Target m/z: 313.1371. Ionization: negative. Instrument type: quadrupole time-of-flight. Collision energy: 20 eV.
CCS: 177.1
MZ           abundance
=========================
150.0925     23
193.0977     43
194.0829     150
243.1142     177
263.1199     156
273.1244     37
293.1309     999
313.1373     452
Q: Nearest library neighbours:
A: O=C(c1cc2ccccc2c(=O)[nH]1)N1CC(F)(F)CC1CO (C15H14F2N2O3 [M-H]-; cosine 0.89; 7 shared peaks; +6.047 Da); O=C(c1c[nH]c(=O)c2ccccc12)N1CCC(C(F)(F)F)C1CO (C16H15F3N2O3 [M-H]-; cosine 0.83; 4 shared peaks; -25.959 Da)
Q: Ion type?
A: [M-H]-
Q: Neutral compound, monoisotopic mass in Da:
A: 314.1442
Q: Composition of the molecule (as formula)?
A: C15H20F2N2O3
Q: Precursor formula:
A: C15H19F2N2O3-
Q: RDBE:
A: 6
Q: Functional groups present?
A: amide, alcohol, pyridine, pyrrolidine
Q: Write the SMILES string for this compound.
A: c1c(C(=O)N2CC(F)(F)CC2CO)cc(CC(C)C)nc1O
